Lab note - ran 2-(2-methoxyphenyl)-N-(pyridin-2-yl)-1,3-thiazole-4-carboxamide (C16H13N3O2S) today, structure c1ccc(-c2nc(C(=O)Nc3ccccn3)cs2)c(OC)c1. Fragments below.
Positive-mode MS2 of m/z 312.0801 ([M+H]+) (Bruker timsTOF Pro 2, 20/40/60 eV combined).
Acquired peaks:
(77.0387 : 3) [C6H5+];(78.0340 : 6) [C5H4N+];(91.0545 : 14) [C7H7+];(104.0498 : 7);(116.0498 : 6);(119.0495 : 7);(132.0448 : 3);(133.0528 : 8);(137.0061 : 9);(146.0607 : 10);(163.0219 : 4);(175.0093 : 11) [C9H5NOS+];(177.0215 : 3);(190.0327 : 19) [C10H8NOS+];(192.0406 : 3);(203.0036 : 7) [C10H5NO2S+];(218.0278 : 100) [C11H8NO2S+];(220.0252 : 6);(294.0698 : 5) [C16H12N3OS+];(312.0806 : 47) [C16H14N3O2S+]
